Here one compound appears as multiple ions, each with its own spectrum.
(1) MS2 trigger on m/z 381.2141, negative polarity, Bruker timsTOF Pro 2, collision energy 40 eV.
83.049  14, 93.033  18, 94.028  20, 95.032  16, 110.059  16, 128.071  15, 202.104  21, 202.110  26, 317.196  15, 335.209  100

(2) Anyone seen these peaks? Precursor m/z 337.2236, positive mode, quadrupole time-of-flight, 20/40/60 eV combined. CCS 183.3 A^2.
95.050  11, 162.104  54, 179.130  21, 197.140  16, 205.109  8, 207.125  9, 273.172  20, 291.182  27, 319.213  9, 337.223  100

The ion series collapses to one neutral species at 336.2159 from 381.2141 as [M+HCOO]-; 336.2163 from 337.2236 as [M+H]+.
{"formula": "C17H28N4O3", "fragments": "from the [M+H]+ precursor, 291.182 C15H23N4O2+, 273.172 C15H21N4O+, 197.140 C9H17N4O+, 179.130 C9H15N4+, 162.104 C9H12N3+", "smiles": "CCOC1(C(=O)NCC2CC(c3nncn3C)CC2O)CCCC1"}
